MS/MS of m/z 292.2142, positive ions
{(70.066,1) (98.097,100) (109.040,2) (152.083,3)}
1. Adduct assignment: [M+H]+
2. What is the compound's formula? C15H25N5O
3. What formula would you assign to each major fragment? 98.097 C6H12N+
4. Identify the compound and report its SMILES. COc1ccnc(N2CCN(CC3CCNCC3)CC2)n1
5. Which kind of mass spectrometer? Bruker timsTOF Pro 2
6. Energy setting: 60 eV
7. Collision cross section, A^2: 171.2
